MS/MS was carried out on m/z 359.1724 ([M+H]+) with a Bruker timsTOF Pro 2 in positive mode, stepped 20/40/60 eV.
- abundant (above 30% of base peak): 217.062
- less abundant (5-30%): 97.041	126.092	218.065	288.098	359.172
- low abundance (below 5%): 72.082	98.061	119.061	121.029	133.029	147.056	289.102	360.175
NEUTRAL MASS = 358.1641
PRECURSOR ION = C18H23N4O4+
FRAGMENTS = 288.098 C14H14N3O4+; 217.062 C11H9N2O3+; 126.092 C7H12NO+; 121.029 C7H5O2+; 97.041 C4H5N2O+
NEUTRAL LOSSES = C4H9N (pyrrolidine) to 288.098
FORMULA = C18H22N4O4
RDBE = 10
GROUPS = amide, benzene ring, pyrrolidine
SMILES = Cc1nc(COc2ccc(C(=O)NCCC(=O)N3CCCC3)cc2)no1
